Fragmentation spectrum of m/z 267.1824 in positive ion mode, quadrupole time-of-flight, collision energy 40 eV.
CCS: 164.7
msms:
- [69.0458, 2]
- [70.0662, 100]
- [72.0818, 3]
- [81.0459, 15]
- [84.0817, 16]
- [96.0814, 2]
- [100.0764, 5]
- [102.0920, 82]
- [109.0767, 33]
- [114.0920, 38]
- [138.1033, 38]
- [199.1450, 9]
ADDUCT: [M+H]+
FORMULA: C13H22N4O2
SMILES: CC(Cn1cccn1)NCC(=O)N1CCOC(C)C1
